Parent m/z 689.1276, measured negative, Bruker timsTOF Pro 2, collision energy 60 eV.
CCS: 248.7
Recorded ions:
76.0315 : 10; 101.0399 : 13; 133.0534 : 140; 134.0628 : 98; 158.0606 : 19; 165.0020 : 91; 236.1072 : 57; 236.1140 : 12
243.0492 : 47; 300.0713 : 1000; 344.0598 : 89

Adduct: [2M-H]-. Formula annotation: C17H15NO5S. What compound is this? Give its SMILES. CN(C(=O)c1ccc(C(=O)O)cc1)C1CS(=O)(=O)c2ccccc21.
